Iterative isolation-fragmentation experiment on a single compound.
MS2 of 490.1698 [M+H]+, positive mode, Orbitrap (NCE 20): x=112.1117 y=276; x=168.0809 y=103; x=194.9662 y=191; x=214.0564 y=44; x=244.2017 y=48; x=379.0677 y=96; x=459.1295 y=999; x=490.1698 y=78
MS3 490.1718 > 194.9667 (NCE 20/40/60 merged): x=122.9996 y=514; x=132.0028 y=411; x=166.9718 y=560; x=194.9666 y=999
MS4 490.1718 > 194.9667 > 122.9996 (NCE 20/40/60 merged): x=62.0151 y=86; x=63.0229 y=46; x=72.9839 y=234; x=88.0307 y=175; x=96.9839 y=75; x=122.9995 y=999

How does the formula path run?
C28H29ClN3OS+ -(C19H25N3)-> C9H4ClOS+
{"formula": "C28H28ClN3OS", "class": "Phenylpyridines", "smiles": "CNC1CCC(N(Cc2cccc(-c3ccncc3)c2)C(=O)c2sc3ccccc3c2Cl)CC1"}
